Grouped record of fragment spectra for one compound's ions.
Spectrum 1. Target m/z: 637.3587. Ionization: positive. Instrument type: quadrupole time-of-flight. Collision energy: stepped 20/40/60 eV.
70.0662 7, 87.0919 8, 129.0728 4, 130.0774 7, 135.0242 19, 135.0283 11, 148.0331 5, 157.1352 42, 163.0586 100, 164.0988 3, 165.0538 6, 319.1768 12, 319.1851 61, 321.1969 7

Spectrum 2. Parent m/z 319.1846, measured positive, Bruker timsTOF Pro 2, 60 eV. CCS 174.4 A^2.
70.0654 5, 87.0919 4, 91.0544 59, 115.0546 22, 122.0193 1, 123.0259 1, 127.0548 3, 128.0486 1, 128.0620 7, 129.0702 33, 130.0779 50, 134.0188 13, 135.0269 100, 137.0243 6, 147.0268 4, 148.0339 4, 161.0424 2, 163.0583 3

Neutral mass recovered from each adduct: 318.1757 from 637.3587 as [2M+H]+, 318.1773 from 319.1846 as [M+H]+.
Q: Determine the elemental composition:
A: C18H26N2OS
Q: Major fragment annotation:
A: from the [2M+H]+ precursor, 319.1851 C18H27N2OS+; 163.0586 C10H11S+; 157.1352 C8H17N2O+; 130.0774 C10H10+; 87.0919 C4H11N2+
Q: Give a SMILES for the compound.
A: CC(C)C(=O)N1CCC(NC2CCCSc3ccccc32)C1
Q: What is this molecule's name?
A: 2-methyl-1-{3-[(2,3,4,5-tetrahydro-1-benzothiepin-5-yl)amino]pyrrolidin-1-yl}propan-1-one
